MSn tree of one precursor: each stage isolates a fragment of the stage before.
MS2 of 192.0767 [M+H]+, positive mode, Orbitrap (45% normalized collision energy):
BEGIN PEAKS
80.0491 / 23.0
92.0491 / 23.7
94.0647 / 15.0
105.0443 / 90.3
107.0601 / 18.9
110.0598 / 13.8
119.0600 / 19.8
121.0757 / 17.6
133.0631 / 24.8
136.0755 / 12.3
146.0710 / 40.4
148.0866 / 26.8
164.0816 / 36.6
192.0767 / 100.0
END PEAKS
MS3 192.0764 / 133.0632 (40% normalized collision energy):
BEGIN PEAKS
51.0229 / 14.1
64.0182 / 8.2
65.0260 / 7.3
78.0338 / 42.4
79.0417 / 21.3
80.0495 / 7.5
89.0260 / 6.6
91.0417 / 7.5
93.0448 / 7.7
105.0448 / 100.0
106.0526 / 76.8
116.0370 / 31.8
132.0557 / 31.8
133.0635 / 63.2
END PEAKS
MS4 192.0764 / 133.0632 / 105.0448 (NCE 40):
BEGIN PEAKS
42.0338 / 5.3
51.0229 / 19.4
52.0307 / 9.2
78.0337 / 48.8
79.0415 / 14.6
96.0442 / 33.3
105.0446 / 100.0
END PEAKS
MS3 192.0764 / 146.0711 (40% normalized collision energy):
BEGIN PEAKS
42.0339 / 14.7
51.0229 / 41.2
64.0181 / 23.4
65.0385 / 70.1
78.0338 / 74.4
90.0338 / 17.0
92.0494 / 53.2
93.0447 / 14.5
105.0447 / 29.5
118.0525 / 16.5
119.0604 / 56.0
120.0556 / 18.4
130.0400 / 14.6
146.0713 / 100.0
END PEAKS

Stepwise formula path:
C9H10N3O2+, minus C2H3O2 gives C7H7N3+, minus CH2N gives C6H5N2+
C9H10N3O2+, minus CH2O2 gives C8H8N3+
Neutral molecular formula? C9H9N3O2. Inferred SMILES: Cc1cc(C(=O)O)c2cnn(C)c2n1. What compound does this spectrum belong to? 1,6-dimethyl-1H-pyrazolo[3,4-b]pyridine-4-carboxylic acid.
